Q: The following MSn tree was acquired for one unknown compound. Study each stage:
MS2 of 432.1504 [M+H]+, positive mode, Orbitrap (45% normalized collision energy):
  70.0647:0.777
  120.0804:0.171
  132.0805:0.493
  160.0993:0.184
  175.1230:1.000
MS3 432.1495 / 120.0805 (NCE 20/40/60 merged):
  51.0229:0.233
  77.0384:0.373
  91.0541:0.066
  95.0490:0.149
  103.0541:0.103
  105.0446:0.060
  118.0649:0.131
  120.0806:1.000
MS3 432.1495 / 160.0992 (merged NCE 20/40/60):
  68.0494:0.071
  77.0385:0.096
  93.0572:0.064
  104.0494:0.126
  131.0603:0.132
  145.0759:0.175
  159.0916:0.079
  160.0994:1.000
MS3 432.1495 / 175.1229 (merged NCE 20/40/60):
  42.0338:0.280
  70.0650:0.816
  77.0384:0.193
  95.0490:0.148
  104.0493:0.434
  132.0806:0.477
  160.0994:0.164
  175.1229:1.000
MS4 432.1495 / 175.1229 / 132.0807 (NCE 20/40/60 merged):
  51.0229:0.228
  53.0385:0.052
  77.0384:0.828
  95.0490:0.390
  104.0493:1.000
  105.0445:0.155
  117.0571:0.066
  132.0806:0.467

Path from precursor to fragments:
C20H20F6N3O+, minus C12H10F6N2O gives C8H10N+
C20H20F6N3O+, minus C10H8F6NO gives C10H12N2+
C20H20F6N3O+, minus C9H5F6NO gives C11H15N2+, minus C2H5N gives C9H10N+
formula	C20H19F6N3O
smiles	O=C(CN1CCN(c2ccccc2)CC1)Nc1cc(C(F)(F)F)cc(C(F)(F)F)c1
